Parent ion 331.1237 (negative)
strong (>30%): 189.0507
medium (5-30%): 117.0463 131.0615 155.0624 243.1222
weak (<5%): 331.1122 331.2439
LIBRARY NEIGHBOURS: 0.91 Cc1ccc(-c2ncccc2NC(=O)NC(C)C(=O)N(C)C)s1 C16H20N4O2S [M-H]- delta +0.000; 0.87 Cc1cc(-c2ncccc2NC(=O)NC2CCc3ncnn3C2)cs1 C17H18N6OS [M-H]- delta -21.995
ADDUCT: [M-H]-
CANDIDATE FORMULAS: C16H20N4O2S (+0.8 ppm), C13H24ClF3N2S (+2.7 ppm), C21H17FN2O (-4.6 ppm); 62 CHNOPSFCl formulas within 10 ppm
FORMULA: C16H20N4O2S
PRECURSOR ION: C16H19N4O2S-
FRAGMENTS: 189.0507 C10H9N2S-
SMILES: c1ccc(NC(=O)NC(C)C(=O)N(C)C)c(-c2csc(C)c2)n1
INSTRUMENT: Bruker timsTOF Pro 2
COLLISION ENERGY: 20/40/60 eV combined
CCS: 189.4
